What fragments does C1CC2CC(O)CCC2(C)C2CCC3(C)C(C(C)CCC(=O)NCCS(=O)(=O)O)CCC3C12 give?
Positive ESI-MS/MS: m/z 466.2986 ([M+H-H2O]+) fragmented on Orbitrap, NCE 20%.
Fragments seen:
466.298 100 (C26H44NO4S+); 126.021 44 (C2H8NO3S+); 341.284 42 (C24H37O+); 323.273 20 (C24H35+); 276.127 8 (C12H22NO4S+); 208.064 7 (C7H14NO4S+); 302.143 6 (C14H24NO4S+); 290.143 5 (C13H24NO4S+); 163.148 5 (C12H19+); 370.204 5 (C19H32NO4S+); 304.157 4 (C14H26NO4S+); 149.132 4 (C11H17+)
